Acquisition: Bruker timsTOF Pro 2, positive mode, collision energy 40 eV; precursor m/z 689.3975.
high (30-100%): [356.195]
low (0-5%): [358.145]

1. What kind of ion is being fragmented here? [2M+Na]+
2. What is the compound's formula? C18H27N3O3
3. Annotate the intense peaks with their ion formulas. 356.195 C18H27N3NaO3+
